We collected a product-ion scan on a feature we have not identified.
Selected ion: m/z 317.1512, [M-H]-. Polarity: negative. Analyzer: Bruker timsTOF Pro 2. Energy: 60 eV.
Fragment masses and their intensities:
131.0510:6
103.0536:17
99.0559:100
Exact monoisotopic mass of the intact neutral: 318.1580. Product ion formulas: 131.0510 C9H7O-; 103.0536 C8H7-; 99.0559 C4H7N2O-. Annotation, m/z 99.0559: C4H7N2O-. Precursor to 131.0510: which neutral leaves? C8H14N2O3. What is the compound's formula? C17H22N2O4. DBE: 8. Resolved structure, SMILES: CC(C)N1CCC(NC(=O)CCc2ccc(C(=O)O)cc2)C1=O.
